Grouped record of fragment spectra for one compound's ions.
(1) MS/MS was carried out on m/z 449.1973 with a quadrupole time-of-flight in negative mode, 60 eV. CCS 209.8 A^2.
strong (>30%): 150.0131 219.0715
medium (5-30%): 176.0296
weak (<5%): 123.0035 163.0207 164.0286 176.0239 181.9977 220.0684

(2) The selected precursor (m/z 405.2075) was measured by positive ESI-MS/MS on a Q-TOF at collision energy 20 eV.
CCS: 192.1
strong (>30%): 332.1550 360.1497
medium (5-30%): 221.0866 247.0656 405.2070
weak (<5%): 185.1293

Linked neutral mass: 404.1991 from 449.1973 as [M+HCOO]-, 404.2002 from 405.2075 as [M+H]+
FORMULA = C19H28N6O2S
FRAGMENTS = from the [M+H]+ precursor, 360.1497 C17H22N5O2S+; 332.1550 C16H22N5OS+; 247.0656 C11H11N4OS+; 221.0866 C10H13N4S+; 185.1293 C9H17N2O2+
SMILES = CC(C)CC(NC(=O)N1CCN(c2ncnc3sccc23)CC1)C(=O)N(C)C
NAME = N,N,4-trimethyl-2-[(4-{thieno[2,3-d]pyrimidin-4-yl}piperazine-1-carbonyl)amino]pentanamide
